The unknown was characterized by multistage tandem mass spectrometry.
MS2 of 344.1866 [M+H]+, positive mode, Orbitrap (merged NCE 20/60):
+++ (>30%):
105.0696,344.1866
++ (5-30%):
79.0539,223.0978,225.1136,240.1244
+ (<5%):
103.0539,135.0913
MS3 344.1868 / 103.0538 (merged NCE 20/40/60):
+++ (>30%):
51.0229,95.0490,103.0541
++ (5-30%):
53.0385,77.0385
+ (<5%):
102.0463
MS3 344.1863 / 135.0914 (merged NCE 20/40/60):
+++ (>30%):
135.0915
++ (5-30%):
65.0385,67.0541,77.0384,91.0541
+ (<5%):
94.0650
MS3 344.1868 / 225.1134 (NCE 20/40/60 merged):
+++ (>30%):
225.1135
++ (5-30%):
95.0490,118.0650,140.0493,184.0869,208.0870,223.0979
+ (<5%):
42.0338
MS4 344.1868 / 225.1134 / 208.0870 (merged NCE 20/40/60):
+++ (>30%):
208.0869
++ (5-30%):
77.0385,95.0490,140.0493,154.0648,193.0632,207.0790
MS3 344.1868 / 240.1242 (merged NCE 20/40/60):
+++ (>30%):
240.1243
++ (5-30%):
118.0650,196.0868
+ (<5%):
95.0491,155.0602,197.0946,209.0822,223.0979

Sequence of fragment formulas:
C21H22N5+, minus C13H15N5 gives C8H7+
C21H22N5+, minus C8H9N gives C13H13N4+, minus H3N gives C13H10N3+
C21H22N5+, minus C8H8 gives C13H14N5+
1. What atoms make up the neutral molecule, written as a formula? C21H21N5
2. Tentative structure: c1cccc(CCNc2nnc(C)c3c(C)n(-c4ccccc4)nc23)c1
